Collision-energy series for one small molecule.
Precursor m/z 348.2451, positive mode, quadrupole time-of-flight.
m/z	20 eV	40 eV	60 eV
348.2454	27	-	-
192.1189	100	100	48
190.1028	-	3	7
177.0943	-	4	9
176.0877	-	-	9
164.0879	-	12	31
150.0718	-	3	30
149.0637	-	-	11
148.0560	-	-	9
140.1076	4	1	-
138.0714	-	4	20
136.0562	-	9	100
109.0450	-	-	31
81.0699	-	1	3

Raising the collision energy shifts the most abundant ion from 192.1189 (C12H15FN+) to 136.0562 (C8H7FN+).
What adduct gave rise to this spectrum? [M+H]+. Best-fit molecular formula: C20H30FN3O. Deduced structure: N1(c2cc(C)ccc2F)CCCC(NC2CCC(NC(C)=O)CC2)C1.
